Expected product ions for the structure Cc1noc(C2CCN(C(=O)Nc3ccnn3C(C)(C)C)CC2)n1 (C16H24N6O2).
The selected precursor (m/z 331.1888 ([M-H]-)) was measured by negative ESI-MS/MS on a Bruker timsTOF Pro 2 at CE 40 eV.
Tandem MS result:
82.041	6	C3H4N3-
96.033	5
97.077	4	C5H9N2-
107.012	2
108.020	100	C4H2N3O-
109.040	3	C5H5N2O-
122.048	14
125.072	4	C6H9N2O-
138.104	3	C7H12N3-
150.068	14	C7H8N3O-
166.098	26	C8H12N3O-
331.190	4	C16H23N6O2-
Ion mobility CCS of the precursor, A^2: 188.3
